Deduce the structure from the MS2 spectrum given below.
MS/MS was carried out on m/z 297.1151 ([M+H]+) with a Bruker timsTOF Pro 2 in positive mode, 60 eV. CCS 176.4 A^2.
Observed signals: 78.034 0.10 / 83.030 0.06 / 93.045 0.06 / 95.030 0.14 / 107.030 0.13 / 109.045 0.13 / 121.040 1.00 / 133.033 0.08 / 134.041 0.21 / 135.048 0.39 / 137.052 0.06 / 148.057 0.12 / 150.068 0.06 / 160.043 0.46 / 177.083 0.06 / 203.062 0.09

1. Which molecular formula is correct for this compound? C16H13FN4O
2. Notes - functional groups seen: amide, benzene ring, pyridine, pyrazole, aryl fluoride
3. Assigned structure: Cc1cc(C(=O)Nc2cccnc2)nn1-c1ccc(F)cc1
